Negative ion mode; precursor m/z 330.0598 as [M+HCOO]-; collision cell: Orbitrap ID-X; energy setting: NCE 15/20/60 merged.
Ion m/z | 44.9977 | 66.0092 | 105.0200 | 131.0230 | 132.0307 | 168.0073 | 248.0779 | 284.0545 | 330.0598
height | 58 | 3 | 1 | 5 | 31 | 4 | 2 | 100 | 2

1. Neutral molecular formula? C10H12ClN5O3
2. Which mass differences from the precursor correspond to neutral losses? CH2O2 (formic acid from the adduct) to 284.0545
3. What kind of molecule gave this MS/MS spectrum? Nucleosides, nucleotides, and analogues > Purine nucleosides > Purine 2-deoxyribonucleosides
4. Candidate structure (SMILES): Nc1nc(Cl)nc2c1ncn2C1CC(O)C(CO)O1
5. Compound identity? Cladribine
